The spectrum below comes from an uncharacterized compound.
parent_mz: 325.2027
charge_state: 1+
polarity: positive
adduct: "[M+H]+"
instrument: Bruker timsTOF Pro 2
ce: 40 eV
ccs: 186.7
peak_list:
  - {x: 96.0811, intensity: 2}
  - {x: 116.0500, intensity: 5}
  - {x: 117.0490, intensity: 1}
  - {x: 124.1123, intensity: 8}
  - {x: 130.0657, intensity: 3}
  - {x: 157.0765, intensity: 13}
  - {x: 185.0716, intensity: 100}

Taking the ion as [M+H]+, the neutral mass is 325.2027 - 1.0073 = 324.1954 Da.
Candidates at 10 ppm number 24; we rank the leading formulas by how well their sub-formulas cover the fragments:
C19H24N4O +1.3 ppm, 99%
C9H22F2N10O +2.5 ppm, 93%
C11H26ClFN8 +0.4 ppm, 83%
C12H21FN10 +6.0 ppm, 23%
C9H25FN10S -4.4 ppm, 17%
The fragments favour C19H24N4O (+1.3 ppm; RDBE 10).
Fragment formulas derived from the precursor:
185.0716 C11H9N2O+, loss of C8H16N2
157.0765 C10H9N2+, loss of C9H16N2O
124.1123 C8H14N+, loss of C11H11N3O
116.0500 C8H6N+, loss of C11H19N3O
Structural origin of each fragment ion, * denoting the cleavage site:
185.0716 *C(=O)c1ccc(-n2nccc2C)cc1
157.0765 *c1ccc(-n2nccc2C)cc1
124.1123 *C1CCN(C2CC2)CC1
Match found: C19H24N4O / Cc1ccnn1-c1ccc(C(=O)NC2CCN(C3CC3)CC2)cc1
